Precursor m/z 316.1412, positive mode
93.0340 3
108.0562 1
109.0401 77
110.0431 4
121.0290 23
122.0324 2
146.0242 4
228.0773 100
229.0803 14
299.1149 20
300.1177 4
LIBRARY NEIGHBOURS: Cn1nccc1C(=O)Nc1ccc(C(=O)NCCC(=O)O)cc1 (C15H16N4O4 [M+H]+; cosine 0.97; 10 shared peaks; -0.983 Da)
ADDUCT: [M+H]+
CANDIDATE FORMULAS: C15H17N5O3 (+2.5 ppm), C15H25NO2S2 (+4.0 ppm), C12H27ClNO4P (-8.6 ppm); 36 CHNOPSFCl formulas within 10 ppm
FORMULA: C15H17N5O3
FRAGMENTS: 299.1149 C15H15N4O3+, 228.0773 C12H10N3O2+, 146.0242 C8H4NO2+, 109.0401 C5H5N2O+
GROUPS: amide, benzene ring, pyrazole
SMILES: Cn1nccc1C(=O)Nc1ccc(C(=O)NCCC(N)=O)cc1
INSTRUMENT: Bruker timsTOF Pro 2
COLLISION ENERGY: stepped 20/40/60 eV
